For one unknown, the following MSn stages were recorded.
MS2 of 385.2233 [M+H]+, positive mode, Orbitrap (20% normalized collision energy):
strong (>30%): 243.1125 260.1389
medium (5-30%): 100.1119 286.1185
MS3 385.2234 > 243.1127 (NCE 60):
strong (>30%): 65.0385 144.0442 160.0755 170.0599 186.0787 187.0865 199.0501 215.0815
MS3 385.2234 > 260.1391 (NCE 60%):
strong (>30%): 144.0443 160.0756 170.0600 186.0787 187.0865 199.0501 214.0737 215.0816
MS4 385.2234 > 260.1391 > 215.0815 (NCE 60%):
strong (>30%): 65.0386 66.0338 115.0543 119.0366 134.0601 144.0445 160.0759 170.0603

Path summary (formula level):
C21H29N4O3+ -(C7H14N2O)-> C14H15N2O2+
C21H29N4O3+ -(C7H11NO)-> C14H18N3O2+ -(C2H7N)-> C12H11N2O2+
Formula: C21H28N4O3
Smiles: CCOc1ccc(-c2ccc(=O)n(CCNC(=O)NC3CCCCC3)n2)cc1
